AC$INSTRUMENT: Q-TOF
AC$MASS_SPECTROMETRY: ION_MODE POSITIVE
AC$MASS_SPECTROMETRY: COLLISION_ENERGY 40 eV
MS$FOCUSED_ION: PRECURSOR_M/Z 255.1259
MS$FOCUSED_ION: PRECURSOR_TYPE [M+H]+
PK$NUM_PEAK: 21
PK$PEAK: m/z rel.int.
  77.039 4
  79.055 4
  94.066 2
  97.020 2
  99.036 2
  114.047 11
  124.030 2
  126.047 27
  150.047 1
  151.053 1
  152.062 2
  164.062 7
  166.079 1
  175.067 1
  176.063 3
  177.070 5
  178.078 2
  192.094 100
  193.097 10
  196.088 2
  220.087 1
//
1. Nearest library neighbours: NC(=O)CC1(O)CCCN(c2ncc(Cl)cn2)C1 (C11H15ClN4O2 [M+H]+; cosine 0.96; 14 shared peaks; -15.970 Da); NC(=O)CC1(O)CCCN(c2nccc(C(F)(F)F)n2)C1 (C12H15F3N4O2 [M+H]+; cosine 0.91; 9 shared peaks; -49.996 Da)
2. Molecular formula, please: C11H15FN4O2
3. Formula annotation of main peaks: 192.094 C10H11FN3+, 164.062 C8H7FN3+, 126.047 C5H5FN3+, 114.047 C4H5FN3+
4. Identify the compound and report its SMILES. NC(=O)CC1(O)CCCN(c2ncc(F)cn2)C1
